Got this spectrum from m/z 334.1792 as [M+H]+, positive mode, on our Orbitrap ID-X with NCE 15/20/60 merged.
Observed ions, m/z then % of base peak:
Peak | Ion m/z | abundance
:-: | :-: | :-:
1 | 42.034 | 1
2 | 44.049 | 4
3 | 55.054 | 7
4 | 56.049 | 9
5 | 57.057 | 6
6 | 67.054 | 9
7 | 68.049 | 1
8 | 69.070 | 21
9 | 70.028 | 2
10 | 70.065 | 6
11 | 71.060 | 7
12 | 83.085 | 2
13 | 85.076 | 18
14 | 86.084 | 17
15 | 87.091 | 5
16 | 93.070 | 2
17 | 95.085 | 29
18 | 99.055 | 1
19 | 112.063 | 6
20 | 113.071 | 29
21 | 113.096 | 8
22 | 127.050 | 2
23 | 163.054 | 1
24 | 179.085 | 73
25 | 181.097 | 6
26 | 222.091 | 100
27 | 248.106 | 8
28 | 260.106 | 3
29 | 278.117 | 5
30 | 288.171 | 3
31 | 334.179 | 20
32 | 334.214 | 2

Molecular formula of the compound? C14H27N3O4S
Suggested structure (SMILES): CCS(=O)(=O)N1CCN(C(=O)NC2CCOC(C)(C)C2)CC1
